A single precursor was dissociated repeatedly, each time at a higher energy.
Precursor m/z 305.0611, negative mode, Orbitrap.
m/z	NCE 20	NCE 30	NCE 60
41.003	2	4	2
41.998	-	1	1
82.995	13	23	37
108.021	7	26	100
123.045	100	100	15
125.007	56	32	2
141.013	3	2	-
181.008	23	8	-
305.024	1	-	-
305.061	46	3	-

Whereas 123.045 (C7H7O2-) is the most intense fragment under gentle conditions, 108.021 (C6H4O2-) prevails under harsh ones.
Q: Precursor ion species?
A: [M-H]-
Q: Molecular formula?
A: C14H14N2O4S
Q: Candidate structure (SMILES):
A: O(C)c1ccccc1OCC(=O)NNC(=O)c1cccs1
